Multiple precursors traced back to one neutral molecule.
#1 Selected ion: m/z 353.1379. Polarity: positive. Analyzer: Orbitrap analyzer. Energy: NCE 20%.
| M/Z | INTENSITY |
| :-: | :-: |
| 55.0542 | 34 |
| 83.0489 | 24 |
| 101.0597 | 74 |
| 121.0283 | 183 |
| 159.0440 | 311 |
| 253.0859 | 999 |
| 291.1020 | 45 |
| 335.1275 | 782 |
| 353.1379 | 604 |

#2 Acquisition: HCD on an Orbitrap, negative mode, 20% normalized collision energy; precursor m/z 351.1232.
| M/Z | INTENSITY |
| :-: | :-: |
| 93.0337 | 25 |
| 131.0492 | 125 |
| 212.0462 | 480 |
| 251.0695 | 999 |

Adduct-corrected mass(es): 352.1306 from 353.1379 as [M+H]+; 352.1305 from 351.1232 as [M-H]-.
Question: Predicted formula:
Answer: C21H20O5
Question: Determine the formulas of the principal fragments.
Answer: from the [M+H]+ precursor, 335.1275 C21H19O4+, 253.0859 C16H13O3+, 159.0440 C10H7O2+, 121.0283 C7H5O2+, 101.0597 C5H9O2+
Question: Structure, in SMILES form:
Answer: C#CCOc1ccc(C(=O)c2ccc(OCCCCC(=O)O)cc2)cc1
